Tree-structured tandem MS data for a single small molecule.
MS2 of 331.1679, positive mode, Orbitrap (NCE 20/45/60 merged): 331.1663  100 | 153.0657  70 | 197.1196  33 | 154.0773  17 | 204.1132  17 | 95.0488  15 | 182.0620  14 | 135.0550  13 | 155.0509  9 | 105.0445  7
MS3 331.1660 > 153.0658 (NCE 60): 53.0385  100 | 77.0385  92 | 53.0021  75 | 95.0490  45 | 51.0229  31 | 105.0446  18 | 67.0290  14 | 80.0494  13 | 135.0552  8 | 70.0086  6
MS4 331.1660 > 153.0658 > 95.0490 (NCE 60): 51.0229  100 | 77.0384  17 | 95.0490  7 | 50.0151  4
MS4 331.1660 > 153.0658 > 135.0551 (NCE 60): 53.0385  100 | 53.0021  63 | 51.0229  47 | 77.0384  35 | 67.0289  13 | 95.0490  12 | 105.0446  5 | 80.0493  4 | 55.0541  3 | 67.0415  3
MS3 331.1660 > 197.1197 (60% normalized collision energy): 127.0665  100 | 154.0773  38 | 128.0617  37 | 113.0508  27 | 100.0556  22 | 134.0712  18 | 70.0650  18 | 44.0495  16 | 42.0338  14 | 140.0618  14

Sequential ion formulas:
C16H20FN6O+ -(C7H6N2O)-> C9H14FN4+
- Which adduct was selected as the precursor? [M+H]+
- Elemental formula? C16H19FN6O
- Write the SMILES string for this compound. Cc1ncnc(N2CCN(C(=O)c3cc(C4CC4)[nH]n3)CC2)c1F
